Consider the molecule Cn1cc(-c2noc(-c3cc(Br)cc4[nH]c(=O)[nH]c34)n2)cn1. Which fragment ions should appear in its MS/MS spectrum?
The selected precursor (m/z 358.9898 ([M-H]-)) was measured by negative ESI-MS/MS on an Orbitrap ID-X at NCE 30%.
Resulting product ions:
strong (>30%): 78.9184 251.0685 251.9412 273.9497 279.0635 315.9842 358.9901
medium (5-30%): 41.9980 208.9357 236.0579 252.0526 264.0396 274.9572 288.9730 299.9525 300.9609
